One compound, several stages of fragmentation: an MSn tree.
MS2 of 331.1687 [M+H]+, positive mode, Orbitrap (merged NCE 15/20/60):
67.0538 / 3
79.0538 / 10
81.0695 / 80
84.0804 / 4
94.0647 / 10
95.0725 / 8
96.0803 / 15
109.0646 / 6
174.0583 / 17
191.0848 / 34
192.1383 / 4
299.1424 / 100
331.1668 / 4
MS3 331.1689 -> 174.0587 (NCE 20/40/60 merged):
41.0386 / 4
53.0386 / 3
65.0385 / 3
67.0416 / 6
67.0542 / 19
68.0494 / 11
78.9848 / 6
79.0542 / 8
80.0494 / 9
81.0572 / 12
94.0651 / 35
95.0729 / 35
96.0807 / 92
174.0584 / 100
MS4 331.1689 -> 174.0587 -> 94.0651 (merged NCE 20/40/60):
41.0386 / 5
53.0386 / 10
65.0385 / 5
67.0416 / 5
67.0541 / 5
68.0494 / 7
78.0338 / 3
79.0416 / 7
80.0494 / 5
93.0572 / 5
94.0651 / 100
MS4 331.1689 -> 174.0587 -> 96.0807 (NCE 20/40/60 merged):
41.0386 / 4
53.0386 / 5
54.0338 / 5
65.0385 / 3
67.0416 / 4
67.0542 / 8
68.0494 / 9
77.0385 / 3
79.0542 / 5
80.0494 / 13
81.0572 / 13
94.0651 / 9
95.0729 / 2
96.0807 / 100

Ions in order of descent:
C15H27N2O4S+ -(C8H15NO2)-> C7H12NO2S+ -(CH4O2S)-> C6H8N+
C15H27N2O4S+ -(C8H15NO2)-> C7H12NO2S+ -(CH2O2S)-> C6H10N+
What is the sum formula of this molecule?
C15H26N2O4S
Identify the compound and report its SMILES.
COC1(CNC(=O)C2CC=CCC2)CCN(S(C)(=O)=O)CC1
